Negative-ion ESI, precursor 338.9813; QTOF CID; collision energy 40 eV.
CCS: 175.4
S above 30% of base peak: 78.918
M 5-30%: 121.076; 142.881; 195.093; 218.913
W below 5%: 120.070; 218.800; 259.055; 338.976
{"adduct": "[M-H]-", "neutral_mass": "339.9881", "diagnostic_ions": "78.918 = bromide", "formula": "C13H13BrN2O2S", "smiles": "Cc1ccc(NS(=O)(=O)c2ccccc2Br)c(C)n1"}
